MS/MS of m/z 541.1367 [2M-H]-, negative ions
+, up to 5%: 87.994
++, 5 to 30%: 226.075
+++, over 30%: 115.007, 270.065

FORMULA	C11H14ClN3O3
FRAGMENTS	270.065 C11H13ClN3O3-, 226.075 C10H13ClN3O-, 115.007 C4H4ClN2-
SMILES	Cn1ncc(Cl)c1C(=O)N1CCCC(C(=O)O)C1
INSTRUMENT	Bruker timsTOF Pro 2
COLLISION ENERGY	stepped 20/40/60 eV
CCS	218.4
